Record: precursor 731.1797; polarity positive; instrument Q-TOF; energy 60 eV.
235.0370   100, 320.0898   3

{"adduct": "[2M+H]+", "neutral_mass": "365.0875", "formula": "C18H14F3NO4", "smiles": "O=C(O)C1CN(C(=O)c2ccc(-c3cc(F)c(F)c(F)c3)cc2)CCO1"}
